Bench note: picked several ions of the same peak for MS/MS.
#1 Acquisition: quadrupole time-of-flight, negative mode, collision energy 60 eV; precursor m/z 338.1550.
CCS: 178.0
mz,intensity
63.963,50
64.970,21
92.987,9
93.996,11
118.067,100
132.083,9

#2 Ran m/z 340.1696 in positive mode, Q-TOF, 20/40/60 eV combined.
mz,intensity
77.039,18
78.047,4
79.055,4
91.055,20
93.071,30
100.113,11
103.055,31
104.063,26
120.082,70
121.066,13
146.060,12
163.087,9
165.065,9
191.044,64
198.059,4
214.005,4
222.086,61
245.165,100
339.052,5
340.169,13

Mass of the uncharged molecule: 339.1623 from 338.1550 as [M-H]-; 339.1623 from 340.1696 as [M+H]+.
What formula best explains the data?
C16H25N3O3S
Determine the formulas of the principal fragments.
from the [M-H]- precursor, 132.083 C9H10N-, 118.067 C8H8N-, 93.996 CH4NO2S-, 64.970 HO2S-, 63.963 O2S-
Resolved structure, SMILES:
CNS(=O)(=O)Cc1ccc(CNC(=O)NC2CCCCC2)cc1
